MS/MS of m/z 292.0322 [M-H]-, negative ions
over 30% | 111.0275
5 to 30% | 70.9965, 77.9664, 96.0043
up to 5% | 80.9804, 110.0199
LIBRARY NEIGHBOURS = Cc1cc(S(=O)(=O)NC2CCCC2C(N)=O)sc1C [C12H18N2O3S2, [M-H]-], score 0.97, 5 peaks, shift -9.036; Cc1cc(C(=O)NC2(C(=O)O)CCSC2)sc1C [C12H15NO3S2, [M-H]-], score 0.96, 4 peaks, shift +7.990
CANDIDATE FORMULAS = C10H15NO5S2 (+1.1 ppm), C16H5F2N3O (-2.0 ppm), C7H13F2NO7S (+4.8 ppm); 57 CHNOPSFCl formulas within 10 ppm
FORMULA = C10H15NO5S2
RDBE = 4
GROUPS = carboxylic acid, methoxy, sulfonamide, thiophene
SMILES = COCC(NS(=O)(=O)c1cc(C)c(C)s1)C(=O)O
INSTRUMENT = Bruker timsTOF Pro 2
COLLISION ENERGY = 60 eV
CCS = 164.1
